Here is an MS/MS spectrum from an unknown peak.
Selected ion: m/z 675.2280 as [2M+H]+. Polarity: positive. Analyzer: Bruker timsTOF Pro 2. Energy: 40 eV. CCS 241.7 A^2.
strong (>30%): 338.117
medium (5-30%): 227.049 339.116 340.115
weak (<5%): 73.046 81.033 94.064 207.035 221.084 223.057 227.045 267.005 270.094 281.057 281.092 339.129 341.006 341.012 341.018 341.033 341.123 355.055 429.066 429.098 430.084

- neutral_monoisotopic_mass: 337.1096
- Parent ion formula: C30H39N6O8S2+
- Main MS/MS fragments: 338.117 C15H20N3O4S+
- m/z 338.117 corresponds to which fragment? C15H20N3O4S+
- Molecular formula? C15H19N3O4S
- RDB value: 8
- Which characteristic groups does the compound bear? amide, sulfone, furan, pyrazole
- Which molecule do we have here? 1-(1,1-dioxo-1lambda6-thiolan-3-yl)-N-[(furan-3-yl)methyl]-N,5-dimethyl-1H-pyrazole-4-carboxamide
- Give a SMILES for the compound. Cc1c(C(=O)N(C)Cc2ccoc2)cnn1C1CCS(=O)(=O)C1
